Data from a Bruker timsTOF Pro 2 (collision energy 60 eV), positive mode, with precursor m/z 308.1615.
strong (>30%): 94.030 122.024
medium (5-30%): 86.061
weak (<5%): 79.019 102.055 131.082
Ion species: [M+H]+. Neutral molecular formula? C15H21N3O4. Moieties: amide, pyridine, morpholine. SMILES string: c1(C(=O)N2CCOC(C(N)=O)C2)ccc(OCC(C)C)nc1.
